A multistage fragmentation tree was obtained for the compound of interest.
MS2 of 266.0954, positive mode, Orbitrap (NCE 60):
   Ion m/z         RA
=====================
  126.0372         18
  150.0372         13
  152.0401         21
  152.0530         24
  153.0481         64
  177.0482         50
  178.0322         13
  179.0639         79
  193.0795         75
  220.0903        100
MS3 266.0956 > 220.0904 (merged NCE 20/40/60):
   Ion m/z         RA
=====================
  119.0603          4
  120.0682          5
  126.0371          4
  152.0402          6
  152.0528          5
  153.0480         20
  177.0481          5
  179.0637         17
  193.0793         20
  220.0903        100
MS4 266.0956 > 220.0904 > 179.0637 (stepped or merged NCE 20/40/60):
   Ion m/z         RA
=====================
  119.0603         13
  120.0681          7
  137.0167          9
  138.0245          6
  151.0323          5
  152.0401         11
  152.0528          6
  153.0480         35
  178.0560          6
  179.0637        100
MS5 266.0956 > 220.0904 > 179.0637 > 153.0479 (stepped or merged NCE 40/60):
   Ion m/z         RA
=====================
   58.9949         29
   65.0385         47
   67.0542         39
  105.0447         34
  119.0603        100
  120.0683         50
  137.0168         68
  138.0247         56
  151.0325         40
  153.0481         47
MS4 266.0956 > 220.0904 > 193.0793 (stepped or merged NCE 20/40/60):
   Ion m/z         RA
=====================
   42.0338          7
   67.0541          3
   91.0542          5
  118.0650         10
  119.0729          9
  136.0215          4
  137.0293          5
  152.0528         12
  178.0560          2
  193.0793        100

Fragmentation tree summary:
C12H16N3O2S+ -(CH2O2)-> C11H14N3S+ -(C2H3N)-> C9H11N2S+ -(C2H2)-> C7H9N2S+
C12H16N3O2S+ -(CH2O2)-> C11H14N3S+ -(CHN)-> C10H13N2S+
Adduct: [M+H]+. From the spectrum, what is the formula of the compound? C12H15N3O2S. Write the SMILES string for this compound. Cc1nc(NC(C)C(=O)O)c2c(C)c(C)sc2n1.
